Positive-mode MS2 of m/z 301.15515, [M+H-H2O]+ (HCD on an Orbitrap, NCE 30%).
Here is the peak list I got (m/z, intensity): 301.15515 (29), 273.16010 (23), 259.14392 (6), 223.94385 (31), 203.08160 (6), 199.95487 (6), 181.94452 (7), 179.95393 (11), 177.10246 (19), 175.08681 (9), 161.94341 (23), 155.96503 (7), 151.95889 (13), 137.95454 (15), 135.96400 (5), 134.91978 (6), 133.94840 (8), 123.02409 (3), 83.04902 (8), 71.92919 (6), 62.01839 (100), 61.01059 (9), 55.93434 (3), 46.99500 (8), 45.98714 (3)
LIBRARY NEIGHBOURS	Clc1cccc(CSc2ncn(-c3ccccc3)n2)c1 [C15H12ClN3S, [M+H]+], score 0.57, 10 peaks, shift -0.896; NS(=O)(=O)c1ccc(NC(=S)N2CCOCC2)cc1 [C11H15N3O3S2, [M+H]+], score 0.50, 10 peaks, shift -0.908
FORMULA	C17H22N2O4
PRECURSOR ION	C17H21N2O3+
FRAGMENTS	273.16010 C16H21N2O2+; 177.10246 C10H13N2O+; 175.08681 C10H11N2O+
CLASS	Organoheterocyclic compounds > Indoles and derivatives
SMILES	C(C(=O)O)C(C)(C)CC(=O)Nc1ccc2c(c1)CCN2C(C)=O
